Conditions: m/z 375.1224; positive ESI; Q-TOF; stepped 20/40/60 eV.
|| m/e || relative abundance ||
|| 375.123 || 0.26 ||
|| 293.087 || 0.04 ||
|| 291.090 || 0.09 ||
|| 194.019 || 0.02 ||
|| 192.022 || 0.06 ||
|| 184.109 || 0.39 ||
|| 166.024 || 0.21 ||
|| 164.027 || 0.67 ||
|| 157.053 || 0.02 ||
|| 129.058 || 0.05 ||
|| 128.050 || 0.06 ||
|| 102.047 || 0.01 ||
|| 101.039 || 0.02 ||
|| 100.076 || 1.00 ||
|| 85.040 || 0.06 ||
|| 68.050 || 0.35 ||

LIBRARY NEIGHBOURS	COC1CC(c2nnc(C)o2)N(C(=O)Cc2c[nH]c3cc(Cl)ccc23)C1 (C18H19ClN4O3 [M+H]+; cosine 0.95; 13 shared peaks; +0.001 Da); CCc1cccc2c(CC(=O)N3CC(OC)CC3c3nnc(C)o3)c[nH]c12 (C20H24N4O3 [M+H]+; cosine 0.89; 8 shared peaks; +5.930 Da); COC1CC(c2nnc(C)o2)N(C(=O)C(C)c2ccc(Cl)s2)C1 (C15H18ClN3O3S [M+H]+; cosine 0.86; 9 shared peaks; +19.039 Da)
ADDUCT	[M+H]+
FORMULA	C18H19ClN4O3
GROUPS	amide; methoxy; benzene ring; indole; pyrrolidine; aryl chloride
SMILES	COC1CC(c2nnc(C)o2)N(C(=O)Cc2c[nH]c3ccc(Cl)cc23)C1
